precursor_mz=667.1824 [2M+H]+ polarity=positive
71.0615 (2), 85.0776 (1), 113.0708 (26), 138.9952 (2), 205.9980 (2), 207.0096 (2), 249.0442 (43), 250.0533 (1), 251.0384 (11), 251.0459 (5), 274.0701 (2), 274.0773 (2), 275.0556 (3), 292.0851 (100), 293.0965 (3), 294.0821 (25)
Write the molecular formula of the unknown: C16H16ClN3O3
Formula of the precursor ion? C32H33Cl2N6O6+
Annotate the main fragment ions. 292.0851 C14H15ClN3O2+; 113.0708 C5H9N2O+
Connectivity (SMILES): CC(=O)N1CCN(C(=O)c2cc(-c3cccc(Cl)c3)on2)CC1
Which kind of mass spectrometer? Bruker timsTOF Pro 2
CE: 60 eV
Collision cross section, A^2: 253.2
